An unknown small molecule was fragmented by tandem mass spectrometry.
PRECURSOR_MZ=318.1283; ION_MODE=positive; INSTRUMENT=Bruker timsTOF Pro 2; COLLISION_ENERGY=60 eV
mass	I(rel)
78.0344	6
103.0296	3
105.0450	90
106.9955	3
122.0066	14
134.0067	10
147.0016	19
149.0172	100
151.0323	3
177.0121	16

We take [M+H]+, so the intact neutral weighs 318.1283 - 1.0073 = 317.1210 Da.
Taking C16H19N3O2S from the 50 candidates at 10 ppm (+3.9 ppm error, RDBE 9).
Main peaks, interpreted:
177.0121 C8H5N2OS+, loss of C8H15NO
149.0172 C7H5N2S+, loss of C9H15NO2
147.0016 C7H3N2S+, loss of C9H17NO2
134.0067 C7H4NS+, loss of C9H16N2O2
78.0344 C5H4N+, loss of C11H16N2O2S
Structural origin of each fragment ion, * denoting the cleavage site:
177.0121 *C(=O)c1sc2ncccc2c1N
149.0172 *c1sc2ncccc2c1N
147.0016 *c1sc2ncccc2c1N
134.0067 *c1sc2ncccc2c1*
Spectrum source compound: Nc1c(C(=O)N2CCOCC2CC2CC2)sc2ncccc12, C16H19N3O2S.
